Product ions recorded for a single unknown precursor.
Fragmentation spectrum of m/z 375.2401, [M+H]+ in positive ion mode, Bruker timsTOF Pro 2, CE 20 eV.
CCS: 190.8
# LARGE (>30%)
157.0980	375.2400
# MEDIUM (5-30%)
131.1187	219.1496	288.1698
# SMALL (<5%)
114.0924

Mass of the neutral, [M+H]+ basis: 375.2401 - 1.0073 = 374.2328 Da
At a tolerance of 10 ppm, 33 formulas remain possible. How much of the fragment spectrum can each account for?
C13H30N10OS +0.9 ppm, 95%
C20H30N4O3 +2.8 ppm, 100%
C14H31N8O2P +5.5 ppm, 100%
C13H27FN10O2 +6.9 ppm, 100%
C16H26N10O +9.9 ppm, 100%
No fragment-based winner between C20H30N4O3 and C16H26N10O; C20H30N4O3 is assigned (+2.8 ppm, RDBE 8).
Identify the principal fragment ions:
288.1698 C16H22N3O2+, loss of C4H9NO
219.1496 C13H19N2O+, loss of C7H12N2O2
157.0980 C7H13N2O2+, loss of C13H18N2O
131.1187 C6H15N2O+, loss of C14H16N2O2
The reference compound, Cc1ccc(C(=O)N2CCC(NC(=O)NCCN3CCC(O)C3)CC2)cc1, has the formula C20H30N4O3.
